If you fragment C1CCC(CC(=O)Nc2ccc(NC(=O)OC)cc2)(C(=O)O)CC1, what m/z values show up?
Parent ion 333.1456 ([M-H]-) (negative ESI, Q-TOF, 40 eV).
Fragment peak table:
mz & Relative intensity & annotation \\
289.156 & 17 & C16H21N2O3- \\
257.129 & 70 & C15H17N2O2- \\
230.142 & 14 &  \\
167.071 & 26 & C9H11O3- \\
165.067 & 90 & C8H9N2O2- \\
133.040 & 55 & C7H5N2O- \\
123.081 & 10 & C8H11O- \\
106.053 & 100 & C6H6N2- \\
